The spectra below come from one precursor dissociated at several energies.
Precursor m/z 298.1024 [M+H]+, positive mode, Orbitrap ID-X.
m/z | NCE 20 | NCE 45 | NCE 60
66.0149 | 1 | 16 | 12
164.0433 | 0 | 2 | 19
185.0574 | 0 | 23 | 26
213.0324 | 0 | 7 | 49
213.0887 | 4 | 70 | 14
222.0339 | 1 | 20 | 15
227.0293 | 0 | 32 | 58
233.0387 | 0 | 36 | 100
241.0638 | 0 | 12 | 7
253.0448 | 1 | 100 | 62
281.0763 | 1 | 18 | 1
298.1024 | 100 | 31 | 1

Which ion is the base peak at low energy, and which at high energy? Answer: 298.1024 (C13H14F6N+) and 233.0387 (C11H6F5+), respectively.
Q: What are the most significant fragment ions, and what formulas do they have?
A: 281.0763 C13H11F6+, 253.0448 C11H7F6+, 241.0638 C13H9F4+, 233.0387 C11H6F5+, 227.0293 C9H5F6+, 222.0339 C9H5F5N+, 213.0887 C12H12F3+, 213.0324 C11H5F4+
Q: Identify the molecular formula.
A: C13H13F6N
Q: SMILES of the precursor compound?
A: c1c(C2CCCCN2)cc(C(F)(F)F)cc1C(F)(F)F
